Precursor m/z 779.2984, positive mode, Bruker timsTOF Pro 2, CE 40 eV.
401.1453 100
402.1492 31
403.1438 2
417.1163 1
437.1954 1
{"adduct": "[2M+Na]+", "formula": "C20H21F3N2O2"}
